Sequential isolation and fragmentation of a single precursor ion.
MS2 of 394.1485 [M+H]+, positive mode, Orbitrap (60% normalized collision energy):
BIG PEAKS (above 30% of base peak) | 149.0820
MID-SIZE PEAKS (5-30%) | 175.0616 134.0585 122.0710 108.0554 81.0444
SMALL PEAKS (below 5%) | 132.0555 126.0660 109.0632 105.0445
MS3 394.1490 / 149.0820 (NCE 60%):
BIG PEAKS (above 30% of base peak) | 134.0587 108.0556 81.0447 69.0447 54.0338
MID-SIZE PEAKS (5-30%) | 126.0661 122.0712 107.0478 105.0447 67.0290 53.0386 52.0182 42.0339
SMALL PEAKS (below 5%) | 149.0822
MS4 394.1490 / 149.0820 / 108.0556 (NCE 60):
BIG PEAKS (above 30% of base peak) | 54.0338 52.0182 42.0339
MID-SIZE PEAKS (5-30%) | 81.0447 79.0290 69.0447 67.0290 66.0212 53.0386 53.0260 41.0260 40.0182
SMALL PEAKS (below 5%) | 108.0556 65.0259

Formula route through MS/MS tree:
C18H19F3N5O2+, minus C11H10F3NO2 gives C7H9N4+, minus C2H3N gives C5H6N3+
formula	C18H18F3N5O2
smiles	Cc1cc2nccc(NC(=O)NCc3ccc(COCC(F)(F)F)cc3)n2n1
